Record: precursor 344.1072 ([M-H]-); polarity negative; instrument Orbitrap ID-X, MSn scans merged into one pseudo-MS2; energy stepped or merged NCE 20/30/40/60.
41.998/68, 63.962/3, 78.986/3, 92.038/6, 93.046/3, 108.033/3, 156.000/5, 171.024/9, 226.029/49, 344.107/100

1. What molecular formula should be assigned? C17H19N3O3S
2. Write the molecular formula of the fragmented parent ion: C17H18N3O3S-
3. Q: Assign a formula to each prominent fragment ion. 226.029 C8H8N3O3S-, 171.024 C6H7N2O2S-, 156.000 C5H4N2O2S-, 92.038 C5H4N2-, 41.998 CNO-
4. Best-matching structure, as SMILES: CC1(c2ccccc2)CN(C(=O)Nc2ccc(S(C)(=O)=O)cn2)C1
